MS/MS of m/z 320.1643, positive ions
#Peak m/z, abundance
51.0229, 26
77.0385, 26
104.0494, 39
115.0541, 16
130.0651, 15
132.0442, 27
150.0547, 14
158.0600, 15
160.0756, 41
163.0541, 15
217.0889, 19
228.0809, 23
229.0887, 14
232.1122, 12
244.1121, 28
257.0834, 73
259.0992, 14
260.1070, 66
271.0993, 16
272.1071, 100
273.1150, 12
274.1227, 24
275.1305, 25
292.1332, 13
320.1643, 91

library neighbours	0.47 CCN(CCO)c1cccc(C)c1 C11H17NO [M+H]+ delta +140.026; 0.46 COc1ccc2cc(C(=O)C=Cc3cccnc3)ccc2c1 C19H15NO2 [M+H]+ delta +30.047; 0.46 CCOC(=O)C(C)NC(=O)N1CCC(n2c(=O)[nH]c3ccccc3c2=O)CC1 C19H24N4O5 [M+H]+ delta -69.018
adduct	[M+H]+
formula	C21H21NO2
precursor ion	C21H22NO2+
fragments	272.1071 C19H14NO+; 260.1070 C18H14NO+; 257.0834 C18H11NO+
diagnostic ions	77.0385 = phenyl
groups	benzene ring, pyridine
smiles	Cc1cc(C)c(-c2c(O)c3cccc4c3n(c2=O)CCC4)c(C)c1
instrument	Orbitrap ID-X, MSn scans merged into one pseudo-MS2
collision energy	NCE 20/40/60/75 merged
